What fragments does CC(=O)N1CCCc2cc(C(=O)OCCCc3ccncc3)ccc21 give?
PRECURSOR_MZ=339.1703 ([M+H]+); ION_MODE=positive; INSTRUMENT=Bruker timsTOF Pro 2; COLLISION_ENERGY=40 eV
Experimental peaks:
```
120.081;100% = C8H10N+,
160.077;11% = C10H10NO+,
297.159;6% = C18H21N2O2+,
202.087;5% = C12H12NO2+,
92.050;5% = C6H6N+,
134.097;4% = C9H12N+,
220.098;3% = C12H14NO3+,
178.087;3% = C10H12NO2+,
118.066;3% = C8H8N+,
106.066;3% = C7H8N+
```
